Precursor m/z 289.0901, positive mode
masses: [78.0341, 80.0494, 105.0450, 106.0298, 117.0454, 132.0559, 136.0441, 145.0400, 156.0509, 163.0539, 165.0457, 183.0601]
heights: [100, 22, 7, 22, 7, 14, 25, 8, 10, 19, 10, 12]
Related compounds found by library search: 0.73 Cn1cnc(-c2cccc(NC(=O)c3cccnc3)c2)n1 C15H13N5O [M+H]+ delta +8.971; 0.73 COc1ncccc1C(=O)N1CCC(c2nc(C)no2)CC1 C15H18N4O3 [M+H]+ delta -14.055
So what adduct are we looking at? [M+H]+
Which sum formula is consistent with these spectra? C14H10F2N4O
Precursor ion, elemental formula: C14H11F2N4O+
Sum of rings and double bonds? 11
Propose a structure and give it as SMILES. O=C(Nc1ccc2[nH]c(C(F)F)nc2c1)c1cccnc1
Instrument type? Bruker timsTOF Pro 2
Collision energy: 60 eV
Collision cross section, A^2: 169.5
